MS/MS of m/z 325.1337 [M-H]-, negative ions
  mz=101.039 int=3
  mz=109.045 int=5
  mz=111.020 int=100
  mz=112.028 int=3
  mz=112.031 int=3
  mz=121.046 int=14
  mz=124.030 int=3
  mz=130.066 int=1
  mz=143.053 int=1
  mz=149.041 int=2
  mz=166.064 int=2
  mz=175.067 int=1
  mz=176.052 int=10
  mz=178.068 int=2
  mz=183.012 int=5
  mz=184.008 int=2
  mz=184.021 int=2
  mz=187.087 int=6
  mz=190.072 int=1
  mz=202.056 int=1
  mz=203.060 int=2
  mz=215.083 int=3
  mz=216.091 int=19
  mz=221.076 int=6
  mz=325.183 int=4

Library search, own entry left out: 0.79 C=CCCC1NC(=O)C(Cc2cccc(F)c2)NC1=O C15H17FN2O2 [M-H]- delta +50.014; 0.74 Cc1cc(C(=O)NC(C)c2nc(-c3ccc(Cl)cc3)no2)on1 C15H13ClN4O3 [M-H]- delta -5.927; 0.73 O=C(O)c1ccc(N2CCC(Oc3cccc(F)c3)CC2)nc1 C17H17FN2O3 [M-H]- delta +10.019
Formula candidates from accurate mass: C11H20F2N4O5 (+2.5 ppm), C19H19FN2O2 (-6.4 ppm), C12H21F3N4OS (+6.6 ppm), C10H22N4O8 (-8.5 ppm); 44 CHNOPSFCl formulas within 10 ppm
Formula: C19H19FN2O2
Q: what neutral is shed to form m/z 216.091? C7H6F
Q: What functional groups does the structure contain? lactam; benzene ring; piperazine; aryl fluoride
Assigned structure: O=C1NC(Cc2cccc(F)c2)C(=O)NC1CCc1ccccc1
Which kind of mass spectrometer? Bruker timsTOF Pro 2
Collision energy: 40 eV
CCS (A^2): 179.2
